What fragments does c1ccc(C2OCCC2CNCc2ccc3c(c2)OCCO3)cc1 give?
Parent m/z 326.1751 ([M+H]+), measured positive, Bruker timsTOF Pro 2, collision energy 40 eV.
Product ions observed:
**30-100%** 149.0603
**5-30%** 123.0446 / 121.0653
**0-5%** 105.0332 / 93.0701 / 91.0546 / 77.0385
